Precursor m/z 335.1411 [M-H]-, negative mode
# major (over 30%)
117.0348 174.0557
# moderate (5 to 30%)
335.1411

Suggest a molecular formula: C20H20N2O3
Looking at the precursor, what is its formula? C20H19N2O3-
Fragmentation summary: 174.0557 C10H8NO2-; 117.0348 C8H5O-
Proposed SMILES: CCC(=O)Nc1ccccc1CN(C)C(=O)c1cc2ccccc2o1
Instrument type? Bruker timsTOF Pro 2
Which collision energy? 20/40/60 eV combined
Collision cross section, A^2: 184.3
